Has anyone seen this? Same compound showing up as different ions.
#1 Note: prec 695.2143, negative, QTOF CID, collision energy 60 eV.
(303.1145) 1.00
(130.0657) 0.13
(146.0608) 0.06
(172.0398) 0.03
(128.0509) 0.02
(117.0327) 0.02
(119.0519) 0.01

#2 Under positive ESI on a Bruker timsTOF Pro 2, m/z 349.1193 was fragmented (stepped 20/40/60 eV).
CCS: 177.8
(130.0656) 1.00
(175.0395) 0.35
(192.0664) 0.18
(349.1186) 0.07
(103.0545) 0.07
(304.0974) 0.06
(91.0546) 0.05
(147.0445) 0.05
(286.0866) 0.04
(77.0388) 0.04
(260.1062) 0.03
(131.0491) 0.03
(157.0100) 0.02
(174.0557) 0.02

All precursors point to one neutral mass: 348.1108 from 695.2143 as [2M-H]-; 348.1120 from 349.1193 as [M+H]+.
formula: C20H16N2O4
fragments: from the [2M-H]- precursor, 303.1145 C19H15N2O2-; 172.0398 C10H6NO2-; 146.0608 C9H8NO-; 130.0657 C9H8N-
smiles: O=C(Cc1c[nH]c2ccccc12)NCc1c(C(=O)O)oc2ccccc12
